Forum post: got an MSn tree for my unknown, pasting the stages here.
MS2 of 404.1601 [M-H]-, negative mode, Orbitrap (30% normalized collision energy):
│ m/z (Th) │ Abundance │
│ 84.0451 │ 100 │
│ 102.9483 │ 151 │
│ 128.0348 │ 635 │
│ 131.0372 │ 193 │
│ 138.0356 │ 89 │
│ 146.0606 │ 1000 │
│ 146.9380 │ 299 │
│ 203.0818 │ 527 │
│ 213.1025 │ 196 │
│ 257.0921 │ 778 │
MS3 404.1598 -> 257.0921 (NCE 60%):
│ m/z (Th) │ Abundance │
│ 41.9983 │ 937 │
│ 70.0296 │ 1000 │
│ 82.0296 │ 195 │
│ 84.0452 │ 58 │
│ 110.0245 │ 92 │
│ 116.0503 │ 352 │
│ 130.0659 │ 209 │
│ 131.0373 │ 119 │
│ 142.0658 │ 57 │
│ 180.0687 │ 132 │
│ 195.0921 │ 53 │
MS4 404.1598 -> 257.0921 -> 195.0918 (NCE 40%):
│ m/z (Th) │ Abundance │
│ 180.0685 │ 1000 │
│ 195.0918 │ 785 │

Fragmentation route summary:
C23H22N3O4- -(C9H9NO)-> C14H13N2O3- -(CH2O3)-> C13H11N2-
So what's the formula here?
C23H23N3O4
Inferred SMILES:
c1(OC)ccc2c(ccn2CCC(=O)NC(Cc2c[nH]c3ccccc23)C(=O)O)c1
